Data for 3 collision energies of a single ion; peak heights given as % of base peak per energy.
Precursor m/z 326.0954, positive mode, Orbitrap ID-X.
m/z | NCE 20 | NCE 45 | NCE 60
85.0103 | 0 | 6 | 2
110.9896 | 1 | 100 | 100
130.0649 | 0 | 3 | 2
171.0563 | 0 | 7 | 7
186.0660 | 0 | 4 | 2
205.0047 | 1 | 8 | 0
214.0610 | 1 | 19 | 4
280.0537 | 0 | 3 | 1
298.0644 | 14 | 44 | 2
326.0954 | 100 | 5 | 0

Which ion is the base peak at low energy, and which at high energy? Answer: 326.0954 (C17H16N3O2S+) and 110.9896 (C5H3OS+), respectively.
Q: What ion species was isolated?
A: [M+H]+
Q: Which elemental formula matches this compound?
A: C17H15N3O2S
Q: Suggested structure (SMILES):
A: CCOc1ccc(-c2cccc(NC(=O)c3cccs3)c2)nn1
Q: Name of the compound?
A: N-[3-(6-ethoxypyridazin-3-yl)phenyl]thiophene-2-carboxamide
